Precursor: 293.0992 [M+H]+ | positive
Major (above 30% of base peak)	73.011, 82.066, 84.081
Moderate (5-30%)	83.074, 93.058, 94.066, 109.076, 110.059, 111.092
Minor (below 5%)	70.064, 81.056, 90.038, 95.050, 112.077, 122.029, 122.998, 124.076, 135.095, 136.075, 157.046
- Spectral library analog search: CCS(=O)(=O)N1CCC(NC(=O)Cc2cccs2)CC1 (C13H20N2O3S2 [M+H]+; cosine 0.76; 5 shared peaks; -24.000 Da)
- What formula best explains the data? C11H20N2O3S2
- Parent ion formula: C11H21N2O3S2+
- Fragment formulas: 111.092 C6H11N2+, 109.076 C6H9N2+, 94.066 C6H8N+, 93.058 C6H7N+, 84.081 C5H10N+, 83.074 C5H9N+, 82.066 C5H8N+, 73.011 C3H5S+
- Indicative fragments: 84.081 = tetrahydropyridinium (piperidine type)
- SMILES: CCS(=O)(=O)N1CCCC(C(=O)NC2CSC2)C1
- MS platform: Bruker timsTOF Pro 2
- CE: 60 eV
- CCS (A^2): 160.2
